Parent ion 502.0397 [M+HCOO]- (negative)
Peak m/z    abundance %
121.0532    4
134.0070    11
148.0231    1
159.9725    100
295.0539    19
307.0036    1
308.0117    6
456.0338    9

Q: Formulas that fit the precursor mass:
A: C22H17Cl2N3O2S (-0.8 ppm), C11H22Cl2FN5O5S2 (-1.9 ppm), C12H18Cl2N7O6P (-4.0 ppm); 189 CHNOPSFCl formulas within 5 ppm
Q: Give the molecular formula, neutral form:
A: C22H17Cl2N3O2S
Q: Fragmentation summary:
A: 456.0338 C22H16Cl2N3O2S-, 159.9725 C6H4Cl2N-, 134.0070 C7H4NS-
Q: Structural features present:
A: urea, benzene ring, thiazole, aryl chloride
Q: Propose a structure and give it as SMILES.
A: Cc1cc(OCc2nc3ccccc3s2)ccc1NC(=O)Nc1ccc(Cl)c(Cl)c1
Q: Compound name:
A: diflapolin
Q: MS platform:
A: Orbitrap ID-X
Q: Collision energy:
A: NCE 20
